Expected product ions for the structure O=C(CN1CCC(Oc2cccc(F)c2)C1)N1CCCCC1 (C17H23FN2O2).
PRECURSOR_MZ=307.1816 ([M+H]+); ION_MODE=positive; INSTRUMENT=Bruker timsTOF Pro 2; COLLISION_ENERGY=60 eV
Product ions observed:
68.050 0.03 "C4H6N+"
77.040 0.03
80.052 0.04
82.066 1.00 "C5H8N+"
83.029 0.03 "C5H4F+"
83.074 0.96 "C5H9N+"
84.082 0.02 "C5H10N+"
95.030 0.11 "C6H4F+"
97.046 0.10 "C6H6F+"
109.046 0.86 "C7H6F+"
115.056 0.03
117.069 0.03 "C9H9+"
125.041 0.28 "C7H6FO+"
137.040 0.32 "C8H6FO+"
137.077 0.03 "C9H10F+"
165.072 0.02 "C10H10FO+"
194.099 0.56 "C11H13FNO+"
